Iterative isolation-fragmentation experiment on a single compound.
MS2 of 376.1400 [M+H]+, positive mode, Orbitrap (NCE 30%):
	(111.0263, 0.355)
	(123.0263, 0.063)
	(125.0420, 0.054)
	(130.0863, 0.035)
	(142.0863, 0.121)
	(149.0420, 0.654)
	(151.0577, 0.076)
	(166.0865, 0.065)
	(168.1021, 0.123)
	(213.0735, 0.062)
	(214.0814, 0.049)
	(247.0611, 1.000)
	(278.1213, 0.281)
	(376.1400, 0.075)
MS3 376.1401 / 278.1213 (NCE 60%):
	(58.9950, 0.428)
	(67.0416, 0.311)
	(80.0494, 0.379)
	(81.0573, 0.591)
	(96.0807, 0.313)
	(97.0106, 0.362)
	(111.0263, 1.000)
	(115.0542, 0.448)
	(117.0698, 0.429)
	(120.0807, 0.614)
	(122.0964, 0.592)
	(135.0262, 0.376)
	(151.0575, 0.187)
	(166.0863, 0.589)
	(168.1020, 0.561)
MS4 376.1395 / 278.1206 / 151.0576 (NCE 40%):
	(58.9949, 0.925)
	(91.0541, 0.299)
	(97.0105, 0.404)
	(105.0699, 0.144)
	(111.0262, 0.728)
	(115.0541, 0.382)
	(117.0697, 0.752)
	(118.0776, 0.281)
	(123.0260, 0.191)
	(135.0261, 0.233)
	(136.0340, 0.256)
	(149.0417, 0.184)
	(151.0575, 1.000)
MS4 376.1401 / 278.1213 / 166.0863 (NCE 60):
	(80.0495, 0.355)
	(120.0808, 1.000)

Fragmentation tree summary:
C20H26NO2S2+, minus C5H6S gives C15H20NO2S+, minus C6H9NO2 gives C9H11S+
- Molecular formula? C20H25NO2S2
- Report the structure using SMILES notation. Cc1ccsc1C(=CCCN1CCCC(C(=O)O)C1)c1sccc1C
- Chemical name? tiagabine
